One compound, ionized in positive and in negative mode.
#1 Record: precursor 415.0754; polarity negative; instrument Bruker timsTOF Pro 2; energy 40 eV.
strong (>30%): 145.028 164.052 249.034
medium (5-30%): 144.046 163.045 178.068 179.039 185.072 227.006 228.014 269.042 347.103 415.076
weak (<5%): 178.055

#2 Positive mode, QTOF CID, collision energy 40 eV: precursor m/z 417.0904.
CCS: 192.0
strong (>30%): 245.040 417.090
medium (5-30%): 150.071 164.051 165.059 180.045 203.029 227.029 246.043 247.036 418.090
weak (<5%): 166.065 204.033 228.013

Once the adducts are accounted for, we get 416.0827 from 415.0754 as [M-H]-; 416.0831 from 417.0904 as [M+H]+.
MolecularFormula: C18H16F4N2O3S. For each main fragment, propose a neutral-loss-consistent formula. from the [M+H]+ precursor, 228.013 C9H7FNO3S+; 227.029 C9H8FN2O2S+; 203.029 C7H8FN2O2S+; 164.051 C9H7FNO+; 150.071 C9H9FN+. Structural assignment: CC(NS(=O)(=O)c1cc2c(cc1F)NC(=O)CC2)c1ccccc1C(F)(F)F.
